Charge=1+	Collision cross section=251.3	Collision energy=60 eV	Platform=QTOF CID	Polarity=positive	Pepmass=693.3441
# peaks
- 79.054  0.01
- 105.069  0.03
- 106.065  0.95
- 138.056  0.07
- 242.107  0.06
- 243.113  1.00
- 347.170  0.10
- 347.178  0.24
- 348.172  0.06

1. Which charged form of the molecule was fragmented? [2M+H]+
2. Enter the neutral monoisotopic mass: 346.1681
3. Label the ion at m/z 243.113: C14H15N2O2+
4. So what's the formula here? C22H22N2O2
5. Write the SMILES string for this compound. CC(Oc1ccc(C(=O)NCCc2cccnc2)cc1)c1ccccc1
6. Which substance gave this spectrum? 4-(1-phenylethoxy)-N-[2-(pyridin-3-yl)ethyl]benzamide
